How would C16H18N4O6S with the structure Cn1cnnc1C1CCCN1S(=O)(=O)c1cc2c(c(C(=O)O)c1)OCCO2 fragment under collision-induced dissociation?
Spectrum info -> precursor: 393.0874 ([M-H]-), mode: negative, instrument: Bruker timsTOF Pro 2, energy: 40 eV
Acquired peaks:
strong (>30%): 135.045 199.007 215.061
medium (5-30%): 123.008
weak (<5%): 64.971 189.068 189.077 200.002
Collision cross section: 184.8
